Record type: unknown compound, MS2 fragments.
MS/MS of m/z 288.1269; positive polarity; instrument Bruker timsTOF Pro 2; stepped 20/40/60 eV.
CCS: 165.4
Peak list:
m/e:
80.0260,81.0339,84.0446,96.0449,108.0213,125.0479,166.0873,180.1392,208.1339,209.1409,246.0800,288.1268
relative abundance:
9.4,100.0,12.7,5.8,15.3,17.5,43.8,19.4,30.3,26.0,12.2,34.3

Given [M+H]+, one obtains M = 288.1269 - 1.0073 = 287.1196 Da.
Taking C13H21NO4S from the 26 candidates at 10 ppm (+1.7 ppm error, RDBE 4).
Which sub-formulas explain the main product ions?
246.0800 C10H16NO4S+, loss of propene (C3H6)
209.1409 C12H19NO2+, loss of CH3O2S
208.1339 C12H18NO2+, loss of CH4O2S
180.1392 C11H18NO+, loss of C2H4O3S
166.0873 C9H12NO2+, loss of C4H10O2S
108.0213 C6H4O2+, loss of C7H18NO2S
84.0446 C4H6NO+, loss of C9H16O3S
81.0339 C5H5O+, loss of C8H17NO3S
80.0260 C5H4O+, loss of C8H18NO3S
Substructures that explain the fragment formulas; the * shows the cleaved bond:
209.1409 *Cc1ccc(C(=O)N(C(C)C)C(C)C)o1
208.1339 *Cc1ccc(C(=O)N(C(C)C)C(C)C)o1
108.0213 *Cc1ccc(C(*)=O)o1
81.0339 *Cc1ccc(*)o1
Pretty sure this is CC(C)N(C(=O)c1ccc(CS(C)(=O)=O)o1)C(C)C - formula checks out as C13H21NO4S.
